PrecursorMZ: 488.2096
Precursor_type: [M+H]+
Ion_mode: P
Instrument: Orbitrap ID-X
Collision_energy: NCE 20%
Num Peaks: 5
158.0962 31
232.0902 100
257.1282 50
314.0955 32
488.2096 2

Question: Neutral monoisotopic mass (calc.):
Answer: 487.2042
Question: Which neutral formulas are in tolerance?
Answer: C27H29N5O2S (-3.8 ppm), C18H31FN9O2PS (-4.1 ppm), C12H30F4N9O5P (-4.2 ppm); 118 CHNOPSFCl formulas within 5 ppm
Question: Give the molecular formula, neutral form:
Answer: C27H29N5O2S
Question: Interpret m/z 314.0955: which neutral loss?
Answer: C11H14N2
Question: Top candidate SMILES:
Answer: Cc1ccc2[nH]cc(CCNC(=O)CCC(=O)N3CCSc4c3c(C)nn4-c3ccccc3)c2c1
